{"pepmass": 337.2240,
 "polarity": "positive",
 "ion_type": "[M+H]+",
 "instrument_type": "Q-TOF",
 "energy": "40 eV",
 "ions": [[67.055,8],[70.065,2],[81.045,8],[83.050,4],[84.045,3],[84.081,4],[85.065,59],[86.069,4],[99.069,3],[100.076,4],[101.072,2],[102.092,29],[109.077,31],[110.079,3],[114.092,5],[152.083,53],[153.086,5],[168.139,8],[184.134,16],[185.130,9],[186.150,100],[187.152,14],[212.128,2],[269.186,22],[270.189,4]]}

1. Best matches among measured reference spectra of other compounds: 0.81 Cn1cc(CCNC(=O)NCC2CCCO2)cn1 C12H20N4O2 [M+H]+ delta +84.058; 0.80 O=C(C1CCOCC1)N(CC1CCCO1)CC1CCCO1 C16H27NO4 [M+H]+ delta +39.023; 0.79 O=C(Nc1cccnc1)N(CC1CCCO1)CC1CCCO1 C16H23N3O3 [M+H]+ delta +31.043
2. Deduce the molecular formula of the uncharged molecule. C17H28N4O3
3. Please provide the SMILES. CC(Cn1cccn1)NC(=O)N(CC1CCCO1)CC1CCCO1
4. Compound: 1,1-bis[(oxolan-2-yl)methyl]-3-[1-(1H-pyrazol-1-yl)propan-2-yl]urea
